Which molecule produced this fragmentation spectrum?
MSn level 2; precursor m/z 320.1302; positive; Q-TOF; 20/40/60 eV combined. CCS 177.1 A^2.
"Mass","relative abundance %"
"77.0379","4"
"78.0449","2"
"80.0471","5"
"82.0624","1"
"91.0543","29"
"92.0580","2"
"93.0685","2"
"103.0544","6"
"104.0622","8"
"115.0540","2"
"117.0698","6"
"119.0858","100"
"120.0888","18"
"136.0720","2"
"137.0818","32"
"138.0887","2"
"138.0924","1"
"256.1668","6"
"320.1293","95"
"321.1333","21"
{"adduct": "[M+Na]+", "precursor_ion": "C15H23NNaO3S+", "formula": "C15H23NO3S", "rdbe": "5", "smiles": "Cc1ccc(C)c(CS(=O)(=O)C(C)C(=O)NC(C)C)c1"}
